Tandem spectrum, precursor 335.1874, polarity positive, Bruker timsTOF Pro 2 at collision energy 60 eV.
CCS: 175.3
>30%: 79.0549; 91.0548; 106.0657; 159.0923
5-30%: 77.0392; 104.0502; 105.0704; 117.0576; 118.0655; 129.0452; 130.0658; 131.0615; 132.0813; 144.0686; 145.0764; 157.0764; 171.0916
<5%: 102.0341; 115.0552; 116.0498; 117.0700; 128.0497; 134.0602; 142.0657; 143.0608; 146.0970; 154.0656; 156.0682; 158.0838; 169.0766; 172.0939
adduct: [M+H]+
candidate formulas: C17H23FN4O2 (-1.1 ppm), C8H25F2N8O2P (-1.5 ppm), C20H22N4O (+2.3 ppm), C12H23F5N4O (+2.8 ppm); 31 CHNOPSFCl formulas within 10 ppm
formula: C20H22N4O
smiles: N#Cc1ccccc1N1CCCN(C(C(N)=O)c2ccccc2)CC1
